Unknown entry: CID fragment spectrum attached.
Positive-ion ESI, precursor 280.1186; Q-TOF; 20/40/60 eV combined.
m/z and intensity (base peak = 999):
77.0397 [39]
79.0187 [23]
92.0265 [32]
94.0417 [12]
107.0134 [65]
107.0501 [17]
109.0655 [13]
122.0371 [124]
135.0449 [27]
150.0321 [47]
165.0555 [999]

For [M+H]+ the neutral molecule weighs 280.1186 - 1.0073 = 279.1113.
10 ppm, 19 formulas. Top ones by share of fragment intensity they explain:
C14H17NO5 +2.3 ppm, 100%
C12H14FN5O2 -6.6 ppm, 100%
C13H18N3O2P -8.4 ppm, 100%
Rather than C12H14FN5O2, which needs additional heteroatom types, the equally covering C14H17NO5 is selected (+2.3 ppm, RDBE 7).
Main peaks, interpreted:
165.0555 C9H9O3+, loss of C5H9NO2
122.0371 C7H6O2+, loss of C7H12NO3
107.0134 C6H3O2+, loss of C8H15NO3
92.0265 C6H4O+, loss of C8H14NO4
77.0397 C6H5+, loss of C8H13NO5; phenyl
Annotation: COc1ccc(C(=O)N2CCCC2C(=O)O)c(OC)c1, C14H17NO5
